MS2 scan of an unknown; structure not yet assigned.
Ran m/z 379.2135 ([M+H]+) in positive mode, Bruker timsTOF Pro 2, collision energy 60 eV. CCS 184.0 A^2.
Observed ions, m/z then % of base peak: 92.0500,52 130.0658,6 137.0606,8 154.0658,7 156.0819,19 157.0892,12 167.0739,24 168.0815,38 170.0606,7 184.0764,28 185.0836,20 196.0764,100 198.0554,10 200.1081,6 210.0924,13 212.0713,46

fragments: 212.0713 C13H10NO2+; 196.0764 C13H10NO+; 184.0764 C12H10NO+; 168.0815 C12H10N+; 92.0500 C6H6N+
formula: C22H26N4O2
rdbe: 12
smiles: COc1ccc(OCc2ccccn2)c(CN2CCCC2c2cnn(C)c2)c1
